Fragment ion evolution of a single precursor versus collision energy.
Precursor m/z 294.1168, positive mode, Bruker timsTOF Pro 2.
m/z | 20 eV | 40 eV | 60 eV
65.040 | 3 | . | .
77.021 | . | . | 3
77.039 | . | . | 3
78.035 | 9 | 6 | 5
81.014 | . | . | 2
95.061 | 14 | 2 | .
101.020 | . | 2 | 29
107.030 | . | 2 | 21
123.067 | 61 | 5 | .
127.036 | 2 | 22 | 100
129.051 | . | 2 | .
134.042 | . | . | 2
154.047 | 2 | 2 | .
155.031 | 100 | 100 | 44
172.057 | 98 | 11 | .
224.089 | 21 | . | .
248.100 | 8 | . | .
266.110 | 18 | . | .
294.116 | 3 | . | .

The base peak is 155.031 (C8H5F2O+) when the collision energy is low and 127.036 (C7H5F2+) when it is high.
The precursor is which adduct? [M+H]+. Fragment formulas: 224.089 C12H12F2NO+; 172.057 C8H8F2NO+; 155.031 C8H5F2O+; 127.036 C7H5F2+; 123.067 C5H7N4+. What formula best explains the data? C13H13F2N5O. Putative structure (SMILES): c1(C)cc(F)c(C(=O)NC(c2nn[nH]n2)C2CC2)cc1F.
